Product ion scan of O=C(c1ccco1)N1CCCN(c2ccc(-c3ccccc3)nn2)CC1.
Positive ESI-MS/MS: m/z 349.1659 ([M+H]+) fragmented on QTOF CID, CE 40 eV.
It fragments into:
strong (>30%): 95.013 [C5H3O2+] 212.119 [C13H14N3+]
medium (5-30%): 152.071 [C8H10NO2+] 349.166 [C20H21N4O2+] 124.040 [C6H6NO2+] 184.087 [C11H10N3+] 281.140 [C16H17N4O+] 198.103 [C12H12N3+] 210.103 [C13H12N3+] 306.124 [C18H16N3O2+] 253.109 [C14H13N4O+] 238.135 [C15H16N3+]
CCS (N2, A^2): 179.2
